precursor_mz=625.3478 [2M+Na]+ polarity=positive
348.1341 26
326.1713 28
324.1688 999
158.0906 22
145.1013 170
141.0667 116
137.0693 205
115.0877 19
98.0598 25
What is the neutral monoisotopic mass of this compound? 301.1790. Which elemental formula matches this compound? C17H23N3O2. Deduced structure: CC(NC(=O)N1CCC(C(N)=O)C1)c1ccc2c(c1)CCC2. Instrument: Bruker timsTOF Pro 2. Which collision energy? 60 eV. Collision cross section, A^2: 241.1.
